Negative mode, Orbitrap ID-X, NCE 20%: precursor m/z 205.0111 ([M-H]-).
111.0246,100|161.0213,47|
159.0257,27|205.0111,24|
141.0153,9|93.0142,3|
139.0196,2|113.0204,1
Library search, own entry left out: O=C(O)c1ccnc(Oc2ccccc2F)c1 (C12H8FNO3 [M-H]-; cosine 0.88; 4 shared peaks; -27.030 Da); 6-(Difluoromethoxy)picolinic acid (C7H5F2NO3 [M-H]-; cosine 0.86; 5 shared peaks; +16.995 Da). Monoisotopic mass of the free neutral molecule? 206.0191. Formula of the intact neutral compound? C8H5F3O3. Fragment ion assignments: 161.0213 C7H4F3O-; 141.0153 C7H3F2O-; 111.0246 C6H4FO-; 93.0142 C6H2F-. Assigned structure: O=C(O)c1ccc(OC(F)F)c(F)c1. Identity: 4-(difluoromethoxy)-3-fluorobenzoic acid.
